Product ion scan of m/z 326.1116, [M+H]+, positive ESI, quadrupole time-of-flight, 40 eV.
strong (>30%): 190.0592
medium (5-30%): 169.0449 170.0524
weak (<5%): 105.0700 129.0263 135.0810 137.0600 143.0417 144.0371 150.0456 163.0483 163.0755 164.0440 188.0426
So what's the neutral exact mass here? 325.1038. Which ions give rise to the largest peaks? 190.0592 C7H7F3N3+; 170.0524 C7H6F2N3+; 164.0440 C5H5F3N3+; 137.0600 C8H9O2+. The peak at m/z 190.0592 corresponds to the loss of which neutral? C8H8O2. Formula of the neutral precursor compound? C15H14F3N3O2. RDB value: 9. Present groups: methoxy; aniline nitrogen; benzene ring; pyrimidine; trifluoromethyl. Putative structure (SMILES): COc1ccc2c(c1)OCCN(c1nccc(C(F)(F)F)n1)C2. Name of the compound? 8-methoxy-4-[4-(trifluoromethyl)pyrimidin-2-yl]-2,3,4,5-tetrahydro-1,4-benzoxazepine.
